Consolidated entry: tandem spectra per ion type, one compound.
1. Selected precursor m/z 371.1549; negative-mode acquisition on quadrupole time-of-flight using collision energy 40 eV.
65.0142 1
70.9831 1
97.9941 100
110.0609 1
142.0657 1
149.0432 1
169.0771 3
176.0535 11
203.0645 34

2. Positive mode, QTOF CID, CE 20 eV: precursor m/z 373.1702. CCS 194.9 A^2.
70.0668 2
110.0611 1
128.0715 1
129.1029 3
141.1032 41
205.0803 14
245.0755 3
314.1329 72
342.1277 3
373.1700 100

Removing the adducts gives 372.1622 from 371.1549 as [M-H]-; 372.1629 from 373.1702 as [M+H]+.
Q: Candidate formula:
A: C19H24N4O2S
Q: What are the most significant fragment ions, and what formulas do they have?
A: from the [M+H]+ precursor, 342.1277 C18H20N3O2S+, 314.1329 C17H20N3OS+, 205.0803 C11H13N2S+, 141.1032 C7H13N2O+
Q: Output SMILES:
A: CNC(=O)C1CCCN1CC(=O)Nc1ncc(Cc2cccc(C)c2)s1
